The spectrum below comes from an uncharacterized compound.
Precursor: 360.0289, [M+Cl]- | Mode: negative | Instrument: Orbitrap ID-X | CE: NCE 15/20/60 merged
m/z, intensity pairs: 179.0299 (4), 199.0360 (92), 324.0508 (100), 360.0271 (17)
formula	C15H11ClF3N3
class	Benzimidazoles
smiles	Nc1nc2cc(C(F)(F)F)ccc2n1Cc1ccc(Cl)cc1
